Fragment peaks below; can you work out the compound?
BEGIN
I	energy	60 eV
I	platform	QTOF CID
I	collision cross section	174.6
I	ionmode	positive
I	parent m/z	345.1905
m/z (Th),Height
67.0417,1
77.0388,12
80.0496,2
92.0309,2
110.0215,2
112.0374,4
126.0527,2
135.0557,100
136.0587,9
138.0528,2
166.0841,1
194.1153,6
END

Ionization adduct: [M+H]+
Formula, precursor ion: C16H24F3N4O+
Neutral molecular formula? C16H23F3N4O
Count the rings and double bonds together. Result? 6
Elucidated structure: O=C(NCCC1CCN(CC(F)(F)F)CC1)c1n[nH]c2c1CCC2
